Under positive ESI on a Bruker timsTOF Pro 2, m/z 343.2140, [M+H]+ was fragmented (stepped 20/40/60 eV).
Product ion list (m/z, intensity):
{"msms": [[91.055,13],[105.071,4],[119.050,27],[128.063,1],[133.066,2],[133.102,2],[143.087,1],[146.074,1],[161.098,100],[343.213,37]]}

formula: C19H26N4O2
groups: alcohol, tertiary amine, benzene ring, piperidine
smiles: O1c2c(CN3CCCC(O)(Cn4ccnn4)C3)cccc2CC1(C)C
name: 1-[(2,2-dimethyl-2,3-dihydro-1-benzofuran-7-yl)methyl]-3-[(1H-1,2,3-triazol-1-yl)methyl]piperidin-3-ol
